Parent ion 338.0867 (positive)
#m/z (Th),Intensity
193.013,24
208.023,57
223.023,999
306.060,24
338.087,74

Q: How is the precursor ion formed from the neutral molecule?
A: [M+H]+
Q: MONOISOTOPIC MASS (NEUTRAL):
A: 337.0784
Q: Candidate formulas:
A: C16H16FNO4S (+3.0 ppm), C16H19NO3S2 (-3.6 ppm), C12H15N7OS2 (+4.4 ppm); 83 CHNOPSFCl formulas within 10 ppm
Q: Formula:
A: C16H16FNO4S
Q: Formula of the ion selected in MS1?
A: C16H17FNO4S+
Q: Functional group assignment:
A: ester; amide; methoxy; benzene ring; thiophene; aryl fluoride
Q: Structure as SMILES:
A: c1(C(=O)OC)sc2cccc(F)c2c1CNC(=O)C1CCCO1
Q: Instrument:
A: Bruker timsTOF Pro 2
Q: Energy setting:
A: 20 eV
Q: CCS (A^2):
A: 168.6
